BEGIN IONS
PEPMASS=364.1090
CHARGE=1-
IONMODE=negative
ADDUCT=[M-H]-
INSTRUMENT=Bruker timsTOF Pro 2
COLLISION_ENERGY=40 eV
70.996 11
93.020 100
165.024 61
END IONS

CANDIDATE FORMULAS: C11H22ClF2N3O6 (-0.7 ppm), C15H19N5O4S (+1.4 ppm), C22H20ClNO2 (-5.4 ppm), C11H21F2NO10 (+8.0 ppm); 102 CHNOPSFCl formulas within 10 ppm
FORMULA: C15H19N5O4S
PRECURSOR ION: C15H18N5O4S-
NAME: 3-{1-[4-methyl-2-(4H-1,2,4-triazol-3-yl)-1,3-thiazol-5-yl]-N-[(oxolan-2-yl)methyl]formamido}propanoic acid
SMILES: Cc1nc(-c2nnc[nH]2)sc1C(=O)N(CCC(=O)O)CC1CCCO1
